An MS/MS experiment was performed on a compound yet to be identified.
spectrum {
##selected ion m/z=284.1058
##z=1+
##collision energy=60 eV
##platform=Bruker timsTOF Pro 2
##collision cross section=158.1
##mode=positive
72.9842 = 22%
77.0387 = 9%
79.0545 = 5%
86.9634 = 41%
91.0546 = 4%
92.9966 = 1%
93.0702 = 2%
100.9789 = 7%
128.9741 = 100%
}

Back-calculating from [M+H]+, 284.1058 - 1.0073 yields a neutral mass of 283.0985 Da.
Mass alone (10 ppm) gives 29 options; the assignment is C14H18ClNO3, error +3.5 ppm, RDBE 6.
Peak-by-peak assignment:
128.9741 C5H2ClO2+, loss of C9H17NO
100.9789 C4H2ClO+, loss of C10H17NO2
79.0545 C6H7+, loss of C8H12ClNO3
77.0387 C6H5+, loss of C8H14ClNO3
72.9842 C3H2Cl+, loss of C11H17NO3
Substructures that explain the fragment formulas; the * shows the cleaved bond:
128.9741 *C(=O)c1ccoc1Cl
100.9789 *c1ccoc1Cl
Taken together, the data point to O=C(c1ccoc1Cl)N1CCCC1C1CCCC1O (C14H18ClNO3).
